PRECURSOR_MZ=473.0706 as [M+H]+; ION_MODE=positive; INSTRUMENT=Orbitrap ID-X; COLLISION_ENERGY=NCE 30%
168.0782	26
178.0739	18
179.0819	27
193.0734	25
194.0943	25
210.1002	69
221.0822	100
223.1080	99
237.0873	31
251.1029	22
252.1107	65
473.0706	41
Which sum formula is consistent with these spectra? C22H21BrN2O5. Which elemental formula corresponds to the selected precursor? C22H22BrN2O5+. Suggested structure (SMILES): COc1cc(OC)c(OC)cc1C=NNC(=O)COc1ccc2ccccc2c1Br.
